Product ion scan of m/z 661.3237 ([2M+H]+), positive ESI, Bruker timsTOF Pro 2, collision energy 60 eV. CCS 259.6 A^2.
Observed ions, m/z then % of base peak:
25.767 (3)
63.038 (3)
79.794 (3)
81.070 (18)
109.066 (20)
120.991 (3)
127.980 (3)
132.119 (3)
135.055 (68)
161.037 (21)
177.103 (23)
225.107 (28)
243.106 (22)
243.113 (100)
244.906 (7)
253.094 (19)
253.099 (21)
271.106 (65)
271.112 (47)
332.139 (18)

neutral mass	330.1580
precursor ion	C36H45N4O8+
fragments	271.106 C15H15N2O3+, 243.113 C14H15N2O2+, 177.103 C10H13N2O+, 161.037 C8H5N2O2+, 135.055 C7H7N2O+, 109.066 C7H9O+, 81.070 C6H9+
formula	C18H22N2O4
rdbe	9
groups	carboxylic acid; amide; nitrile; benzene ring
smiles	CC(C)Oc1ccc(C#N)cc1NC(=O)CC1(C(=O)O)CCCC1
